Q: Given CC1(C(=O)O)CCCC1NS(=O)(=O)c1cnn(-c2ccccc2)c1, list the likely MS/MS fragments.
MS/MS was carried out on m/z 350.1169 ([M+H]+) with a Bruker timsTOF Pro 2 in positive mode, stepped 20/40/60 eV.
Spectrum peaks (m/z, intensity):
large, over 30%: 115.0551, 207.0230, 304.1116
medium, 5 to 30%: 77.0392, 81.0706, 104.0502, 116.0532, 117.0579, 143.0613, 144.0688, 145.0766, 224.0495, 250.0289, 332.1061, 350.1170
small, up to 5%: 89.0392, 96.0814, 98.0971, 118.0589, 159.0562
Ion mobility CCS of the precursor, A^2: 183.1
